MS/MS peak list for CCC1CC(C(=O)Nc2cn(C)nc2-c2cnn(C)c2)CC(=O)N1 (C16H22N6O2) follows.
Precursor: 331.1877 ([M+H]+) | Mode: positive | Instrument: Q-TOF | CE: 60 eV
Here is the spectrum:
strong (>30%): 79.055 [C6H7+] 83.061 [C4H7N2+] 108.056 [C5H6N3+] 108.081 [C7H10N+] 110.072 [C5H8N3+] 120.056 [C6H6N3+] 136.051 [C6H6N3O+] 204.089 [C9H10N5O+]
medium (5-30%): 81.070 [C6H9+] 93.045 [C5H5N2+] 93.058 [C6H7N+] 109.064 [C7H9O+] 134.072 [C7H8N3+] 135.067 137.083 178.108 [C8H12N5+]
CCS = 176.1
